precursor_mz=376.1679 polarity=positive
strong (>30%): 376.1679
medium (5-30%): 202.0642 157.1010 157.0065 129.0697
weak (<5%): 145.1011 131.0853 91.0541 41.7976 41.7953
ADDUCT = [M+H]+
NEUTRAL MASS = 375.1617
FORMULA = C19H25N3O3S
FRAGMENTS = 202.0642 C7H12N3O2S+; 157.1010 C12H13+; 157.0065 C5H5N2O2S+; 129.0697 C10H9+
SMILES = N(CC1(c2ccccc2)CCOCC1)c1ccc(S(=O)(=O)N(C)C)cn1
INSTRUMENT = Orbitrap ID-X
COLLISION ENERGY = NCE 20%
